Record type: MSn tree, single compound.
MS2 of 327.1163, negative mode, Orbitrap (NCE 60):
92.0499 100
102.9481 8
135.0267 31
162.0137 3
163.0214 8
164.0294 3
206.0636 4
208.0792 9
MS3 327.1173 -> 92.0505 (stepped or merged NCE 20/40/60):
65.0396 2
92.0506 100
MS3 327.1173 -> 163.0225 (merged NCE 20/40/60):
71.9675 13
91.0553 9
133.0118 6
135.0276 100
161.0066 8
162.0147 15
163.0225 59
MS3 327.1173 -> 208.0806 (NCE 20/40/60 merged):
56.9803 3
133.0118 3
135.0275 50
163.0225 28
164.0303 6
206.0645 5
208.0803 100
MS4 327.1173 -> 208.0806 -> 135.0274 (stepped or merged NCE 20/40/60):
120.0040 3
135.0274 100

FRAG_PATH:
C18H19N2O2S- -(C12H13NO2S)-> C6H6N-
C18H19N2O2S- -(C9H12N2O)-> C9H7OS-
C18H19N2O2S- -(C7H5NO)-> C11H14NOS- -(C3H7NO)-> C8H7S-
1. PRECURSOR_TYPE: [M-H]-
2. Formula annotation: C18H20N2O2S
3. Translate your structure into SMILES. CN(C)C(=O)c1cc2c(s1)CCC(C(=O)Nc1ccccc1)C2
4. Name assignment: N2,N2-DIMETHYL-N5-PHENYL-4,5,6,7-TETRAHYDRO-1-BENZOTHIOPHENE-2,5-DICARBOXAMIDE
